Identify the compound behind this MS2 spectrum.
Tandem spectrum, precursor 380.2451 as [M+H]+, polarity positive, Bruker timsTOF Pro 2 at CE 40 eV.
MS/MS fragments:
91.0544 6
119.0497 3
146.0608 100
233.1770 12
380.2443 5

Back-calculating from [M+H]+, 380.2451 - 1.0073 yields a neutral mass of 379.2378 Da.
24 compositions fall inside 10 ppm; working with C22H29N5O (+1.6 ppm; RDBE 11).
Taking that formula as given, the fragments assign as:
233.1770 C13H21N4+, loss of C9H9NO
146.0608 C9H8NO+, loss of C13H22N4
91.0544 C7H7+, loss of C15H23N5O; benzyl/tropylium
Cleavage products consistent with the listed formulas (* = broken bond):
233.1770 *N1CCCC(c2n[nH]c(C3CCCCC3)n2)C1
146.0608 *Cc1ccc(OC)c(C#N)c1
Verdict: COc1ccc(CN2CCCC(c3n[nH]c(C4CCCCC4)n3)C2)cc1C#N (formula C22H29N5O).
Record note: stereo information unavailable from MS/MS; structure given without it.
